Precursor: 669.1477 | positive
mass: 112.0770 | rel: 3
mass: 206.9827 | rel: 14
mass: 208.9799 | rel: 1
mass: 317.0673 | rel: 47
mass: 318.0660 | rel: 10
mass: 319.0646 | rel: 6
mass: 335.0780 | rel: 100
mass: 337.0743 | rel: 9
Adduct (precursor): [2M+H]+
What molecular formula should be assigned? C14H14ClF3N2O2
Putative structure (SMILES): O=C1CCCC(CNC(=O)c2ccc(Cl)c(C(F)(F)F)c2)N1
Instrument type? Bruker timsTOF Pro 2
Collision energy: 20/40/60 eV combined
Collision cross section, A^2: 226.8
